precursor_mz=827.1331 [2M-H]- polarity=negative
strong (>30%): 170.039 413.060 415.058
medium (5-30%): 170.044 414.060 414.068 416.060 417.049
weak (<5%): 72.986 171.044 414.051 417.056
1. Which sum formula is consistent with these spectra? C17H20Cl2N4O2S
2. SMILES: c1(Cl)cc(C(C)(C)CNC(=O)Nc2nnc(C3CCCO3)s2)ccc1Cl
3. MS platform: Bruker timsTOF Pro 2
4. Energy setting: stepped 20/40/60 eV
5. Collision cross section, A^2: 283.6
